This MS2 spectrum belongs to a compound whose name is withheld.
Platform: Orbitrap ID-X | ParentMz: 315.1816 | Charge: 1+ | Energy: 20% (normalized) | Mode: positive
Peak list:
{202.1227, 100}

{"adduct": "[M+H]+", "neutral_mass": "314.1743", "precursor_ion": "C17H23N4O2+", "formula": "C17H22N4O2", "groups": "urea; benzene ring; piperidine", "smiles": "c1cccc(CC2CCCCN2C(=O)NCc2nc(C)no2)c1"}
